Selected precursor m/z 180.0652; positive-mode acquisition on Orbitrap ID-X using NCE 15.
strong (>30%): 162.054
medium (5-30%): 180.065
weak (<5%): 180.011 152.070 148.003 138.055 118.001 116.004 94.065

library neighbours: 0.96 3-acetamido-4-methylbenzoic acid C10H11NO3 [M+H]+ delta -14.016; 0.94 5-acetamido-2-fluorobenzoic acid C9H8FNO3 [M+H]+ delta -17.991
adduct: [M+H]+
formula: C9H9NO3
fragments: 162.054 C9H8NO2+; 138.055 C7H8NO2+; 94.065 C6H8N+
smiles: CC(=O)Nc1cccc(C(=O)O)c1
name: 3-Acetamidobenzoic acid
